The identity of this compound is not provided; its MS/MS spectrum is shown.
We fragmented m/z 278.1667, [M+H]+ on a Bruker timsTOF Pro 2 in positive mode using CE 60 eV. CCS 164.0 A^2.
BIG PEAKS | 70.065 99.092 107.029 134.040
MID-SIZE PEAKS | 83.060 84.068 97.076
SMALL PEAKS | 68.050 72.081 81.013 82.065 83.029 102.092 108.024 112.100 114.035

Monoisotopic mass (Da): 277.1590
Write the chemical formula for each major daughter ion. 134.040 C8H5FN+; 107.029 C7H4F+; 99.092 C5H11N2+
The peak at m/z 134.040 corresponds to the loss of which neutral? C7H16N2O
Formula: C15H20FN3O
Degrees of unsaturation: 7
Which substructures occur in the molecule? methoxy, tertiary amine, nitrile, benzene ring, piperazine, aryl fluoride
Putative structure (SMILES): COCCN1CCN(Cc2ccc(F)cc2C#N)CC1
